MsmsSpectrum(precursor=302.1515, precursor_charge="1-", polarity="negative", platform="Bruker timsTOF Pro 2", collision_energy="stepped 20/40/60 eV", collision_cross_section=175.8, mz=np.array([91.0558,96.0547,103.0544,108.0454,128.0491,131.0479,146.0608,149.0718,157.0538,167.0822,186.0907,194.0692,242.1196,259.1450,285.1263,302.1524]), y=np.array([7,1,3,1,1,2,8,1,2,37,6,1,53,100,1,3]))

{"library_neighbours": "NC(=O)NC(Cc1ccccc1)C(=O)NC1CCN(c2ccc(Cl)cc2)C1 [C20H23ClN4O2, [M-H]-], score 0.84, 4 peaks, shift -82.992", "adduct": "[M-H]-", "formula": "C16H21N3O3", "precursor_ion": "C16H20N3O3-", "smiles": "NC(=O)NC(Cc1ccccc1)C(=O)NC1CC2CCC1O2", "name": "2-(carbamoylamino)-N-{7-oxabicyclo[2.2.1]heptan-2-yl}-3-phenylpropanamide"}
